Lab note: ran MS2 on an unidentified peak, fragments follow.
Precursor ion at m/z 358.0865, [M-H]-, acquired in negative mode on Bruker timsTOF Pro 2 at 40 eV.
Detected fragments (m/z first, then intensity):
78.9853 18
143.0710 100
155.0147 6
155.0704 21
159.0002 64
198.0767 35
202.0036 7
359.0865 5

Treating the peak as [M-H]- leaves a neutral of 358.0865 + 1.0073 = 359.0938 Da.
Of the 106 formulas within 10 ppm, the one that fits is C16H19ClFNO5 (+0.6 ppm, RDBE 7).
Candidate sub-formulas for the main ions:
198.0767 C9H12NO4-, loss of C7H6ClFO
155.0704 C8H11O3-, loss of C8H7ClFNO2
143.0710 C7H11O3-, loss of C9H7ClFNO2
Name: 3-[(2-chloro-6-fluoro-4-methoxyphenyl)formamido]-2-(oxan-4-yl)propanoic acid; Formula: C16H19ClFNO5; SMILES: COc1cc(F)c(C(=O)NCC(C(=O)O)C2CCOCC2)c(Cl)c1
